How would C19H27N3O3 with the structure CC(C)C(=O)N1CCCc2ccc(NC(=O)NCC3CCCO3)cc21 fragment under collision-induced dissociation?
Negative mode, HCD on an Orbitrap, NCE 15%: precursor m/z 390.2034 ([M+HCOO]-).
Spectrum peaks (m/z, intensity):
+++ (above 30% of base peak): [44.998	344.198]
++ (5-30%): [217.134]
+ (below 5%): [390.203]
